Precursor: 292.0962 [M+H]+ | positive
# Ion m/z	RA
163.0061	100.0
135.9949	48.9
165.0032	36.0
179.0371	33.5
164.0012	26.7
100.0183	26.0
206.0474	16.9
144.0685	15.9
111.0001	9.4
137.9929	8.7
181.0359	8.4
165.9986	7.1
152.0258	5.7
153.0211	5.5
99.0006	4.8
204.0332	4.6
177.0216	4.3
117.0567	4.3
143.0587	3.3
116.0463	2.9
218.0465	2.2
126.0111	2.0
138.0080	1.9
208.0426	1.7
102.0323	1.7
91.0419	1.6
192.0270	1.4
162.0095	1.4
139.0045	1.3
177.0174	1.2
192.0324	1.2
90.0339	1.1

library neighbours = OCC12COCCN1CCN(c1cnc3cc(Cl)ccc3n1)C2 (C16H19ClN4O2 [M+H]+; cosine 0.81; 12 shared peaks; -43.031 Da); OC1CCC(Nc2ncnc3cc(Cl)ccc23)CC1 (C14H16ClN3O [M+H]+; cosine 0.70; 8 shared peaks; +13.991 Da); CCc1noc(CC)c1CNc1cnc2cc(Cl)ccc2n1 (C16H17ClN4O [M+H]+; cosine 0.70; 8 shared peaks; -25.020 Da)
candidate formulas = C13H14ClN5O (+0.8 ppm), C11H13N7OS (-4.5 ppm), C12H19Cl2N3O (-5.5 ppm), C8H16F3N3O3S (+8.5 ppm), C8H20ClFN3O3P (-8.8 ppm); 41 CHNOPSFCl formulas within 10 ppm
formula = C13H14ClN5O
smiles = NC(=O)N1CCN(c2cnc3cc(Cl)ccc3n2)CC1
instrument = Bruker timsTOF Pro 2
collision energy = 60 eV
ccs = 162.4
